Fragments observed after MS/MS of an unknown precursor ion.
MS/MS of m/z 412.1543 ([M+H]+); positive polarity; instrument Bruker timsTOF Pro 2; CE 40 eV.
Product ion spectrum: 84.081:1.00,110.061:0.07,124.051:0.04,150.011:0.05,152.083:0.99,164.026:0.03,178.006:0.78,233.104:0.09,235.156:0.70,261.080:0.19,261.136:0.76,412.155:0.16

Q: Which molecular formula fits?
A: C21H22ClN5O2
Q: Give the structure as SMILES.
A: O=C(c1cc2ccc(Cl)cc2[nH]1)N1CCCC(n2ncc(N3CCC3)cc2=O)C1
